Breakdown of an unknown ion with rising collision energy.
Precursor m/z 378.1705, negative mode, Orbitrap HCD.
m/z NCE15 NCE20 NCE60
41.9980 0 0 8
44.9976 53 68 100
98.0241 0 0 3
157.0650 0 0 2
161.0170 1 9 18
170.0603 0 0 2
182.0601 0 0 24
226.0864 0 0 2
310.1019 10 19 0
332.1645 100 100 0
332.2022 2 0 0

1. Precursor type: [M+HCOO]-
2. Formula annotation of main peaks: 332.1645 C22H22NO2-
3. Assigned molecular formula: C22H23NO2
4. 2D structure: c1ccc2ccccc2c1C(=O)NCC(C)(O)CCc1ccccc1
